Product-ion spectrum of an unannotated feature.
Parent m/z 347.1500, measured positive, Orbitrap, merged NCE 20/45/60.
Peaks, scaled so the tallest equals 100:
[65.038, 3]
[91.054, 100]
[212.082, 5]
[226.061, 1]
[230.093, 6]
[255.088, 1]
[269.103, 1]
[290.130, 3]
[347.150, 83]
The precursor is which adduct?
[M+H]+
From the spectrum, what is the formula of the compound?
C20H18N4O2
Contained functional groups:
benzene ring, imidazole, pyrimidine
Identity:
3-benzyl-1,7-dimethyl-8-phenyl-3,7-dihydro-1H-purine-2,6-dione
Molecular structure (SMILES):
Cn1c(=O)c2c(nc(-c3ccccc3)n2C)n(Cc2ccccc2)c1=O
